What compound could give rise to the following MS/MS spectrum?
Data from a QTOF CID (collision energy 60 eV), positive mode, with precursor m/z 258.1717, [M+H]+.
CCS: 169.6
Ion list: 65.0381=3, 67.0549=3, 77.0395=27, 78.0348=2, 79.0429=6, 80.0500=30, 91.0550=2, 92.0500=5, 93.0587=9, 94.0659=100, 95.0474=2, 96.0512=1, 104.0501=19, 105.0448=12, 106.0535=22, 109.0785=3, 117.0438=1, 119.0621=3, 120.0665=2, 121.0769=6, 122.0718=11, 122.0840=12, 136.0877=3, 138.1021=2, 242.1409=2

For [M+H]+ the neutral molecule weighs 258.1717 - 1.0073 = 257.1644.
A 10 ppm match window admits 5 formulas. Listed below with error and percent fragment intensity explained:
C14H19N5 +1.5 ppm, 97%
C11H20FN5O -3.0 ppm, 88%
C13H24ClN3 -5.6 ppm, 60%
Top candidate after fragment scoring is C14H19N5 at +1.5 ppm with RDBE 8.
Observed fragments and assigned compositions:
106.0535 C6H6N2+, loss of C8H14N3
105.0448 C6H5N2+, loss of C8H15N3
104.0501 C7H6N+, loss of C7H14N4
94.0659 C6H8N+, loss of C8H12N4
77.0395 C6H5+, loss of C8H15N5
Fragment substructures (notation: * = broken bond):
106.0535 *c1cc(C)nc(N)c1
105.0448 *c1cc(C)nc(N)c1
104.0501 *Cc1cc(*)nc(C)c1
94.0659 *c1cc(*)nc(C)c1
Best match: C(Nc1ccnc(C(C)C)n1)c1cc(C)nc(N)c1 [C14H19N5]
